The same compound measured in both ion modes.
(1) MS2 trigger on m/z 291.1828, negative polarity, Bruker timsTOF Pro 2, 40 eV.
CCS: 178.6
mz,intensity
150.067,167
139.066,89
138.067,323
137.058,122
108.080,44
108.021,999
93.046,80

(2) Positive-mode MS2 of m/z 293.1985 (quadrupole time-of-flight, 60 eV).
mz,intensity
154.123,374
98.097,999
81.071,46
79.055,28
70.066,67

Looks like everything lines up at 292.1901 from 291.1828 as [M-H]-, 292.1912 from 293.1985 as [M+H]+ neutral.
From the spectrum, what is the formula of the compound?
C15H24N4O2
MS2 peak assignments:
from the [M-H]- precursor, 150.067 C7H8N3O-; 138.067 C6H8N3O-; 108.080 C7H10N-; 108.021 C4H2N3O-; 93.046 C5H5N2-
Identify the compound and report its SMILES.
CCC(=O)Nc1cnn(CC2CCCCN2C(=O)CC)c1
Any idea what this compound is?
N-{1-[(1-propanoylpiperidin-2-yl)methyl]-1H-pyrazol-4-yl}propanamide
